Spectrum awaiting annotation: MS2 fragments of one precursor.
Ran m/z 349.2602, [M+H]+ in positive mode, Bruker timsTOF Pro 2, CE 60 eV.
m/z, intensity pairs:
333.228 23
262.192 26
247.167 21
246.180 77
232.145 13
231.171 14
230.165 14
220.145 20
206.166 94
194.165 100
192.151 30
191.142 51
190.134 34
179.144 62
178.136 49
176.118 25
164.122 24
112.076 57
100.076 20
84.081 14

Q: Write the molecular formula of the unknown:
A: C19H32N4O2
Q: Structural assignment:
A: CC(C)c1nc(N2CC(O)C(N3CCOCC3)C2)cc(C(C)(C)C)n1
